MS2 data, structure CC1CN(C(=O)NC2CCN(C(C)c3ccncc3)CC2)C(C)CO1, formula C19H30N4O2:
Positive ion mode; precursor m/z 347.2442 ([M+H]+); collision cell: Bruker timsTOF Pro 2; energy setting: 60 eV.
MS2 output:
ms2 <- data.frame(mass_to_charge = c(77.040, 78.035, 79.056, 80.051, 84.045, 84.082, 106.066, 153.104),
  RelativeIntensity = c(83, 53, 45, 84, 83, 51, 999, 73))
CCS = 187.6
